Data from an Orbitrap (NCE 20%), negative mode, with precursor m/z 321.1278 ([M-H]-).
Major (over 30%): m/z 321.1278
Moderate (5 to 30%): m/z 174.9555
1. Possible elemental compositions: C16H22N2O3S (-0.1 ppm), C10H21F3N2O6 (-0.3 ppm), C14H24F2N2S2 (+0.6 ppm), C14H16F2N6O (-0.9 ppm); 21 CHNOPSFCl formulas within 5 ppm
2. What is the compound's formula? C16H22N2O3S
